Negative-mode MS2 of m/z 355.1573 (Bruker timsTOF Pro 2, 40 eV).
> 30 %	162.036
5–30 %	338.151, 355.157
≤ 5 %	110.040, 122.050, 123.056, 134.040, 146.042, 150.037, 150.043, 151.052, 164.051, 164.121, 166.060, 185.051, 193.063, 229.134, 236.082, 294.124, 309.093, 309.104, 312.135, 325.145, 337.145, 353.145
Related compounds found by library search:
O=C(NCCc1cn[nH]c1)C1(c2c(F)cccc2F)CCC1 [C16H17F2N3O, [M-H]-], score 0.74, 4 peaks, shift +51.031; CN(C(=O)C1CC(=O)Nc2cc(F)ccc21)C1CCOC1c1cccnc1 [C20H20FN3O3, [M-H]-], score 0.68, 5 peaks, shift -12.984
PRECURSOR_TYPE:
[M-H]-
Neutral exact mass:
356.1649
Composition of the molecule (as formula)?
C19H21FN4O2
Predicted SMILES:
Cn1cc(CC2CCN(C(=O)C3CC(=O)Nc4cc(F)ccc43)C2)cn1
